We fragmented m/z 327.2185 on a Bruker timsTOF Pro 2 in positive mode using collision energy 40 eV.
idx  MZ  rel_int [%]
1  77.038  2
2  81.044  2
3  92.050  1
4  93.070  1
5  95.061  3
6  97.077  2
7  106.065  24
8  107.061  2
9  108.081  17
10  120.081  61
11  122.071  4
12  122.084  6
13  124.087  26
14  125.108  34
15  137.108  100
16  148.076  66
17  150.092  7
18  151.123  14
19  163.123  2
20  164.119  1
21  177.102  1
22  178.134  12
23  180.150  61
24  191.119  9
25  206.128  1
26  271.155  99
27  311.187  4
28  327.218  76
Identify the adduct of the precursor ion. [M+H]+. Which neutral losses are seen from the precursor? C4H8 (butene) to 271.155. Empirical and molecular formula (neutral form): C19H26N4O. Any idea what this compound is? 1-{2-tert-butyl-4H,5H,6H,7H-pyrazolo[1,5-a]pyrazin-5-yl}-3-(5-methylpyridin-3-yl)propan-1-one. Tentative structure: Cc1cncc(CCC(=O)N2CCn3nc(C(C)(C)C)cc3C2)c1.
